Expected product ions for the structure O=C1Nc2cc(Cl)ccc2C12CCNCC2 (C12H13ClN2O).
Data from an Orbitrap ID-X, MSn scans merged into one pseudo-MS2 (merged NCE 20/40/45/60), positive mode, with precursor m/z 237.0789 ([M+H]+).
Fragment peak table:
STRONG, 30-100%: 154.0650 [C11H8N+] 155.0729 [C11H9N+] 190.0419 [C11H9ClN+] 237.0790 [C12H14ClN2O+] | MEDIUM, 5-30%: 42.0339 [C2H4N+] 56.0495 [C3H6N+] 127.0416 [C9H5N+] 127.0542 [C10H7+] 128.0620 [C10H8+] 145.0648 [C10H9O+] 155.0603 [C10H7N2+] 162.0104 [C9H5ClN+] 164.0262 [C9H7ClN+] 180.0211 [C9H7ClNO+] 192.0211 [C10H7ClNO+] 235.0636
